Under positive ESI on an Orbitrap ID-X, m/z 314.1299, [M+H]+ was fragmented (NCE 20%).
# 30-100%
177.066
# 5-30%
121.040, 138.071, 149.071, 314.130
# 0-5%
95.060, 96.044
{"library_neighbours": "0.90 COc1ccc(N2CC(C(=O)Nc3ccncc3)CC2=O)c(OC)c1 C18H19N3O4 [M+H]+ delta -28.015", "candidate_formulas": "C17H16FN3O2 (-0.1 ppm), C12H17ClFN7 (+2.6 ppm), C12H19F4N3S (-3.1 ppm); 19 CHNOPSFCl formulas within 5 ppm", "formula": "C17H16FN3O2", "precursor_ion": "C17H17FN3O2+", "groups": "amide; lactam; benzene ring; pyridine; aryl fluoride", "smiles": "CN1C(=O)CC(C(=O)Nc2ccncc2)C1c1ccc(F)cc1"}
